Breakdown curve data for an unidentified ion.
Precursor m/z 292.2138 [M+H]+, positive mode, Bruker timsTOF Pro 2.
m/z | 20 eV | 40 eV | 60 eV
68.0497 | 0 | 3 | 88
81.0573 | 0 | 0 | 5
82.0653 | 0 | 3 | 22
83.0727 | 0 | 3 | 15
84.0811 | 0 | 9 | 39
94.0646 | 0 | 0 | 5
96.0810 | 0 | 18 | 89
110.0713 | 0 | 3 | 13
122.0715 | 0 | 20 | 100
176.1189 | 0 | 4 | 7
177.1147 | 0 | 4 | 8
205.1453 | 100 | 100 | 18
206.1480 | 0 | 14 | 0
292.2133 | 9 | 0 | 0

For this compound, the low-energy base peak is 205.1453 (C11H17N4+) and the high-energy base peak is 122.0715 (C6H8N3+).
FRAGMENTS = 205.1453 C11H17N4+; 122.0715 C6H8N3+; 110.0713 C5H8N3+; 96.0810 C6H10N+; 84.0811 C5H10N+; 83.0727 C5H9N+; 82.0653 C5H8N+; 68.0497 C4H6N+
FORMULA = C15H25N5O
SMILES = CCNC(=O)CC1CCCCN1Cc1nc(C2CC2)n[nH]1
NAME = 2-{1-[(3-cyclopropyl-1H-1,2,4-triazol-5-yl)methyl]piperidin-2-yl}-N-ethylacetamide
